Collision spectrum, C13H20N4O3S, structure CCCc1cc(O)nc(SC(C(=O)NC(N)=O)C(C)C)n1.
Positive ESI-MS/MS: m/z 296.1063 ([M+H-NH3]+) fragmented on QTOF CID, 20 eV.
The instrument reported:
(171.059, 2)|(225.106, 100)|(227.102, 5)|(253.101, 23)|(296.106, 5)
CCS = 165.2
